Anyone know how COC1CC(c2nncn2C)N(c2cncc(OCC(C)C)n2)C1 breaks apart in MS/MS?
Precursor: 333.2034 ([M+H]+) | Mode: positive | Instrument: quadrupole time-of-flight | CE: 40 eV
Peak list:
Low (<5%) | 117.045
Mid (5-30%) | 134.071 / 144.056 / 194.093 / 250.155
High (>30%) | 162.067
Ion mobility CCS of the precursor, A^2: 180.4
